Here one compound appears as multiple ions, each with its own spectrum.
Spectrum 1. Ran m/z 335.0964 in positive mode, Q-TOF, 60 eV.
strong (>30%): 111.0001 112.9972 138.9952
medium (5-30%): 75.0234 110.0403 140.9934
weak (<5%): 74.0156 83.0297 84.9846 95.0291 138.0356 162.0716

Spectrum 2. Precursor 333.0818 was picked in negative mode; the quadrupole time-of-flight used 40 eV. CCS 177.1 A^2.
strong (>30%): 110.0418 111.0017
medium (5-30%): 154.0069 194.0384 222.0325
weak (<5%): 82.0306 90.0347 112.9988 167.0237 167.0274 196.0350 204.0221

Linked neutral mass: 334.0891 from 335.0964 as [M+H]+, 334.0891 from 333.0818 as [M-H]-
{"formula": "C17H16ClFN2O2", "fragments": "from the [M+H]+ precursor, 111.0001 C6H4Cl+; 110.0403 C6H5FN+; 75.0234 C6H3+; 74.0156 C6H2+", "smiles": "c1(C(=O)NCCCC(=O)Nc2ccc(F)cc2)ccc(Cl)cc1"}
